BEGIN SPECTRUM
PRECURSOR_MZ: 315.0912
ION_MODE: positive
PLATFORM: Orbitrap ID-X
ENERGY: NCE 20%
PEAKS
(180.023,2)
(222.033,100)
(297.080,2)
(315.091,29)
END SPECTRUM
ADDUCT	[M+H]+
FORMULA	C15H14N4O2S
NAME	2-{[5-(furan-2-yl)-4-methyl-4H-1,2,4-triazol-3-yl]sulfanyl}-N-phenylacetamide
SMILES	Cn1c(SCC(=O)Nc2ccccc2)nnc1-c1ccco1
